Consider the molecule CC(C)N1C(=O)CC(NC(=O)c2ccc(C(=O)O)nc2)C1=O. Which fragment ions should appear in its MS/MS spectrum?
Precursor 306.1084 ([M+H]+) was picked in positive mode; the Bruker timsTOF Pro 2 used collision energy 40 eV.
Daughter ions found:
**Abundant** 141.030
**Less abundant** 98.025	113.036	183.077	218.057
**Low abundance** 97.040	99.020	106.030	147.056	201.030
CCS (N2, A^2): 181.7
